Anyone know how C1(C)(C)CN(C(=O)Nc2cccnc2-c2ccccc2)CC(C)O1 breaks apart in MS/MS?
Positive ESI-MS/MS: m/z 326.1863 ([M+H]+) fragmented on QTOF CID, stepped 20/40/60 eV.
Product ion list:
m/z=127.055; relInt=54
m/z=130.123; relInt=37
m/z=152.050; relInt=79
m/z=154.065; relInt=32
m/z=179.061; relInt=387
m/z=197.072; relInt=999
m/z=326.187; relInt=251
